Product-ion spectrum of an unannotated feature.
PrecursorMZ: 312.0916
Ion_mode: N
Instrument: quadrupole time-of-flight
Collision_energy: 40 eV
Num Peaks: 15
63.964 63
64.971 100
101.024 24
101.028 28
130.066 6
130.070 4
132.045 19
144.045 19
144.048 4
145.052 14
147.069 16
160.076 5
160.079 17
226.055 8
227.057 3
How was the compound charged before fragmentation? [M-H]-
Give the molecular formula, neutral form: C14H19NO5S
Groups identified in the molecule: carboxylic acid, methoxy, sulfonamide, benzene ring
Structure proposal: N1(S(=O)(=O)CCCC(=O)O)CCc2ccc(OC)cc2C1
